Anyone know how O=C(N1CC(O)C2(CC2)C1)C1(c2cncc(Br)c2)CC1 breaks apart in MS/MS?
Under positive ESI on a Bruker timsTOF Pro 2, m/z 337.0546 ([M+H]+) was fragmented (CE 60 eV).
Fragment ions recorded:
89.0386 -> 15, 90.0467 -> 19, 94.0650 -> 5,
104.0498 -> 8, 116.0497 -> 17, 117.0575 -> 100,
119.0724 -> 12, 157.9600 -> 3, 181.9602 -> 10,
195.9756 -> 17, 197.9908 -> 6
Collision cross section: 172.8
